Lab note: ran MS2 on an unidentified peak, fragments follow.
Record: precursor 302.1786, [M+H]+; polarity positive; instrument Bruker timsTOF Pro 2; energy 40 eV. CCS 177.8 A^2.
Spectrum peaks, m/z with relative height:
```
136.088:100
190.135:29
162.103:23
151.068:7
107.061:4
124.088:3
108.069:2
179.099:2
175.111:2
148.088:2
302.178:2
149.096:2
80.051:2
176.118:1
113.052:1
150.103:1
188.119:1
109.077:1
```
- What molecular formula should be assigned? C16H20FN5
- Output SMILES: CCc1cc(N2CCC(Nc3ccc(F)cn3)CC2)ncn1
- Compound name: N-[1-(6-ethylpyrimidin-4-yl)piperidin-4-yl]-5-fluoropyridin-2-amine
